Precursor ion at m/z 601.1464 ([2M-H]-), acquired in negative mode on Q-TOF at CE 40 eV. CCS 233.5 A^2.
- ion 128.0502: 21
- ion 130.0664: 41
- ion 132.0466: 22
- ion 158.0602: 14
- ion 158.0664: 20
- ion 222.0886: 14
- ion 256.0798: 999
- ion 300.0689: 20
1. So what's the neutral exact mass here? 301.0773
2. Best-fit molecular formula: C16H15NO3S
3. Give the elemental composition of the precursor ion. C32H29N2O6S2-
4. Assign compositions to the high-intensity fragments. 256.0798 C15H14NOS-, 130.0664 C9H8N-
5. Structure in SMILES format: Cc1ccc(C(=O)N2CCC(C(=O)O)c3ccccc32)s1
